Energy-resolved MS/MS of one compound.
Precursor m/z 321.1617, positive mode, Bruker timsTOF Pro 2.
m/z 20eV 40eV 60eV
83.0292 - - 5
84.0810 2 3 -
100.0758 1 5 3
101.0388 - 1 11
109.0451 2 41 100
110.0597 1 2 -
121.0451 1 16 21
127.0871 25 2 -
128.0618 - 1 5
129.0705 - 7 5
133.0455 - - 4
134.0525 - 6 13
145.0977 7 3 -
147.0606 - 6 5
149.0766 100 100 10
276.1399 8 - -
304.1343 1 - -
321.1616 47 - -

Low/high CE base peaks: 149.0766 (C10H10F+) / 109.0451 (C7H6F+).
ADDUCT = [M+H]+
FRAGMENTS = 149.0766 C10H10F+, 134.0525 C9H7F+, 127.0871 C6H11N2O+, 121.0451 C8H6F+, 109.0451 C7H6F+, 101.0388 C8H5+
FORMULA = C17H21FN2O3
SMILES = NC(=O)C1(O)CCCN(C(=O)C2(c3cccc(F)c3)CCC2)C1
